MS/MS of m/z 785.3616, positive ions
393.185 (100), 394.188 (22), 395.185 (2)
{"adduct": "[2M+H]+", "formula": "C20H28N2O4S", "instrument": "Bruker timsTOF Pro 2", "collision_energy": "20 eV", "ccs": "275.7"}
